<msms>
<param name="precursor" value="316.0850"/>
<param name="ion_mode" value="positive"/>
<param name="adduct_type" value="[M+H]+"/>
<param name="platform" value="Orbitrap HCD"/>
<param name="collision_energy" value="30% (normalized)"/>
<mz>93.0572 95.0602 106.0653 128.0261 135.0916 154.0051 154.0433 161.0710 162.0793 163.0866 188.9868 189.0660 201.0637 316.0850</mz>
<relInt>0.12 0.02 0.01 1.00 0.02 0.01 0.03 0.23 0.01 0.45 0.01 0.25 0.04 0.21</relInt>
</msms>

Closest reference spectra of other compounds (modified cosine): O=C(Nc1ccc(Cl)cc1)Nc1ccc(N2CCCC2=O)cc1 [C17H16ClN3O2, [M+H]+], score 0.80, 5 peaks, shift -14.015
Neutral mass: 315.0775
Formulas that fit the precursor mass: C9H13F4N5OS (+0.1 ppm), C16H14ClN3O2 (+0.9 ppm), C10H15F2NO8 (+3.7 ppm), C12H7F2N9 (-4.8 ppm); 27 CHNOPSFCl formulas within 5 ppm
Elemental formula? C16H14ClN3O2
Note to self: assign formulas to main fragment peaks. 189.0660 C10H9N2O2+; 163.0866 C9H11N2O+; 161.0710 C9H9N2O+; 128.0261 C6H7ClN+; 93.0572 C6H7N+
Which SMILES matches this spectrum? CN1C(=O)Cc2cc(NC(=O)Nc3cccc(Cl)c3)ccc21
